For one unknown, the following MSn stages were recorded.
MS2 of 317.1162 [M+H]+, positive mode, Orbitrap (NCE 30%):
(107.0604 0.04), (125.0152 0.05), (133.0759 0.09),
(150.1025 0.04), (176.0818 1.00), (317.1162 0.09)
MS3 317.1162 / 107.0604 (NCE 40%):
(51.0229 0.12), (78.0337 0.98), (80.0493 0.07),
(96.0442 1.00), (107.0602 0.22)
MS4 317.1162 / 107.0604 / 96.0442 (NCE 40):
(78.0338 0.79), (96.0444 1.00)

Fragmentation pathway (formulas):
C16H18ClN4O+, minus C10H11ClN2O gives C6H7N2+
Which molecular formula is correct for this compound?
C16H17ClN4O
Structure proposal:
c1cc(Cl)ccc1CNC(=O)NC1CN(c2ccccn2)C1
